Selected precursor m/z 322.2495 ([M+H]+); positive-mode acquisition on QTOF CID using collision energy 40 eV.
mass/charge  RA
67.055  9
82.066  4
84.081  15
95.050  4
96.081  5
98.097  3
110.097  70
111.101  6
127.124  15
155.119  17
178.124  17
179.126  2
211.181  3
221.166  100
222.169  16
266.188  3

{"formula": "C18H31N3O2", "groups": "amide; tertiary amine; piperidine", "smiles": "CC(C)(C)NC(=O)CN1CCC(CNC(=O)C2CC=CC2)CC1"}
